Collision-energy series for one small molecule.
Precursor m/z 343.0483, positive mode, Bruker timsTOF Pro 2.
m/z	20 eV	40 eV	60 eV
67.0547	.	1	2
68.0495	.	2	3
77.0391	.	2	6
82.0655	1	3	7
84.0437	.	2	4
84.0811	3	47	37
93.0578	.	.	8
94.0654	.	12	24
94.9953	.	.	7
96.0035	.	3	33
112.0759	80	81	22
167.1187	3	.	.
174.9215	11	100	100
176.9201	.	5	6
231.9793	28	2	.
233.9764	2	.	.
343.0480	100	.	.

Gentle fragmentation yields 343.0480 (C14H20BrN2OS+) as the main ion, while stronger fragmentation makes 174.9215 (C5H4BrS+) the main ion.
- What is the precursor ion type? [M+H]+
- Fragmentation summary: 231.9793 C8H11BrNS+; 174.9215 C5H4BrS+; 112.0759 C6H10NO+; 96.0035 C5H4S+; 94.0654 C6H8N+; 84.0811 C5H10N+
- Neutral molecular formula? C14H19BrN2OS
- Which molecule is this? N-[(5-bromothiophen-3-yl)methyl]-N-cyclopropylpiperidine-4-carboxamide
- Give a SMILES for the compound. O=C(C1CCNCC1)N(Cc1csc(Br)c1)C1CC1
